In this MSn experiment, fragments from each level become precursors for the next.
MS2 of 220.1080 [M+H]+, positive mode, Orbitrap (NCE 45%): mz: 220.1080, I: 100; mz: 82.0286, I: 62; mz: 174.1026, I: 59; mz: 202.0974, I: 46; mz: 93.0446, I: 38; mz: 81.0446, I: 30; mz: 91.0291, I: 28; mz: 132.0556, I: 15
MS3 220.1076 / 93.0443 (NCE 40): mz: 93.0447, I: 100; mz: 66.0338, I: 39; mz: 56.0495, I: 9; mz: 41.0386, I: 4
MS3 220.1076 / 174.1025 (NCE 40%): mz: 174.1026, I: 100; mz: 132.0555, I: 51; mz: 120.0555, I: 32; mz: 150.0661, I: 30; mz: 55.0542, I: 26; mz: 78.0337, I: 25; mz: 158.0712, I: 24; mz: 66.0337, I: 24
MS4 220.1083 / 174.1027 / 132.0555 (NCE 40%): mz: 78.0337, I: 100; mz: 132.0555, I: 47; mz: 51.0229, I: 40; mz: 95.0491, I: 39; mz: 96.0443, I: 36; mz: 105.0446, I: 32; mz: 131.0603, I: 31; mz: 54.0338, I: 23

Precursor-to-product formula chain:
C11H14N3O2+, minus CH2O2 gives C10H12N3+, minus C3H6 gives C7H6N3+
Q: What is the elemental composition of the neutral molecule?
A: C11H13N3O2
Q: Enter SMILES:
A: CC(C)Cc1nnc2c(C(=O)O)cccn12
